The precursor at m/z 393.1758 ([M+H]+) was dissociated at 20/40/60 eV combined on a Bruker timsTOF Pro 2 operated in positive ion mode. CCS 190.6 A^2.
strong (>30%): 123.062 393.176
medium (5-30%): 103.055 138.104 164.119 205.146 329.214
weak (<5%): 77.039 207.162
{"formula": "C19H25FN4O2S", "precursor_ion": "C19H26FN4O2S+", "smiles": "Cc1ccc(CS(=O)(=O)N2CCN(c3nccc(C(C)C)n3)CC2)cc1F"}
